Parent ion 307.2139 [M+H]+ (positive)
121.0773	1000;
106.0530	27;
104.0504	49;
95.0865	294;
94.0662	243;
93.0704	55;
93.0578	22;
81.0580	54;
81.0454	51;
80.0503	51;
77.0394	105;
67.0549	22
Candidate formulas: C15H31ClN2O2 (-2.6 ppm), C16H26N4O2 (+3.4 ppm), C11H27ClN8 (+6.2 ppm); 12 CHNOPSFCl formulas within 10 ppm
Which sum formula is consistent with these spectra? C16H26N4O2
Formula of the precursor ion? C16H27N4O2+
MS2 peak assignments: 121.0773 C7H9N2+; 95.0865 C7H11+; 94.0662 C6H8N+; 93.0704 C7H9+; 81.0580 C5H7N+; 81.0454 C4H5N2+; 80.0503 C5H6N+; 77.0394 C6H5+
Connectivity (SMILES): COCC1CCC(NC(=O)NC2CCc3cn[nH]c3C2)CC1
Instrument: Bruker timsTOF Pro 2
Energy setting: 60 eV
CCS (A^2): 178.9
